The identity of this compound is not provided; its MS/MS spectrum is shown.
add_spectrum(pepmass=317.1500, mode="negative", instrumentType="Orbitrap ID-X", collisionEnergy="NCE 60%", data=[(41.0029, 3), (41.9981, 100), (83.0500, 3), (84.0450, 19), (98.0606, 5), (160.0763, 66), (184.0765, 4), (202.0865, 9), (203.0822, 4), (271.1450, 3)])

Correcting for [M-H]-, the parent compound comes out at 317.1500 + 1.0073 = 318.1573 Da.
How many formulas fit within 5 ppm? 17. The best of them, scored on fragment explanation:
C11H23N6O3P +1.1 ppm, 97%
C17H22N2O4 -2.1 ppm, 100%
C10H19FN8O3 +2.7 ppm, 98%
Tie-break: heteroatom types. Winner C17H22N2O4 (-2.1 ppm, RDBE 8); runner-up C10H19FN8O3 needs more element kinds.
Breaking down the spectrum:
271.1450 C16H19N2O2-, loss of CH2O2
203.0822 C11H11N2O2-, loss of C6H10O2
202.0865 C12H12NO2-, loss of C5H9NO2
184.0765 C12H10NO-, loss of C5H11NO3
160.0763 C10H10NO-, loss of C7H11NO3
98.0606 C5H8NO-, loss of C12H13NO3
84.0450 C4H6NO-, loss of C13H15NO3
83.0500 C5H7O-, loss of C12H14N2O3
41.9981 CNO-, loss of C16H21NO3; cyanate
Proposed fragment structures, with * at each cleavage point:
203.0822 *NC(=O)c1cccc(N2CCCC2=O)c1
202.0865 *c1cccc(C(=O)NC2(*)CCOCC2)c1
160.0763 *c1cccc(N2CCCC2=O)c1
98.0606 *NC1(*)CCOCC1
Formula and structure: C17H22N2O4; O=C(NC1(CO)CCOCC1)c1cccc(N2CCCC2=O)c1
